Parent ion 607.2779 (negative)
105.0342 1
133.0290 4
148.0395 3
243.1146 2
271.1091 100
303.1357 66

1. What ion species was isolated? [2M-H]-
2. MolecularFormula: C16H20N2O4
3. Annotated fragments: 303.1357 C16H19N2O4-; 271.1091 C15H15N2O3-; 148.0395 C8H6NO2-; 133.0290 C8H5O2-
4. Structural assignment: COC(C(=O)N1C2CCC1CC(=O)NC2)c1ccc(O)cc1
5. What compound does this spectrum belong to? 9-[2-(4-hydroxyphenyl)-2-methoxyacetyl]-3,9-diazabicyclo[4.2.1]nonan-4-one
6. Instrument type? Bruker timsTOF Pro 2
7. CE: 20/40/60 eV combined
8. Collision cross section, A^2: 254.6
